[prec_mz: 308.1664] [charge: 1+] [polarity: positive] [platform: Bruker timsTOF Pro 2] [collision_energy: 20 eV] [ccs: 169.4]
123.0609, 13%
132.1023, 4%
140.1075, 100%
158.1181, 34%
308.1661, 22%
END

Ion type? [M+H]+
Neutral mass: 307.1584
State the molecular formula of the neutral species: C17H22FNO3
Total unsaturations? 7
Which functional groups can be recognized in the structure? carboxylic acid, amide, benzene ring, piperidine, aryl fluoride
Structure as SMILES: CC(C(=O)N1CCCCC1CCC(=O)O)c1cccc(F)c1
